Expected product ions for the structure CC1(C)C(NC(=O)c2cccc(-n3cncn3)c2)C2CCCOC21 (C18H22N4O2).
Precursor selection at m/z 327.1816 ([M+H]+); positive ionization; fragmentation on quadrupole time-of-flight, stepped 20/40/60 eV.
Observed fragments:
strong (>30%): 327.182 172.051 139.112 144.056
medium (5-30%): 93.070 90.034 189.078 97.065 121.101 117.045 145.064 77.039 91.055 79.055 243.125
weak (<5%): 95.086
